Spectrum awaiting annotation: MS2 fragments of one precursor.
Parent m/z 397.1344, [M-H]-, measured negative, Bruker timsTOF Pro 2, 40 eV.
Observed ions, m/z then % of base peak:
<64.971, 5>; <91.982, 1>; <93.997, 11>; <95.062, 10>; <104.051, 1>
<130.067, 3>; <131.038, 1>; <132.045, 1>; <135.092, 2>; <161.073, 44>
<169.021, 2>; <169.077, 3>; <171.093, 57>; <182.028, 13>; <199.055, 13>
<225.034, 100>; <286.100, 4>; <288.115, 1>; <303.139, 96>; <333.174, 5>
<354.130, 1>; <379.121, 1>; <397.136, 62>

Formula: C20H22N4O3S
Smiles: c1ccccc1-n1nc(C)c(C(=O)Nc2ccc(C)c(S(=O)(=O)NC)c2)c1C
Name: 3,5-dimethyl-N-[4-methyl-3-(methylsulfamoyl)phenyl]-1-phenyl-1H-pyrazole-4-carboxamide
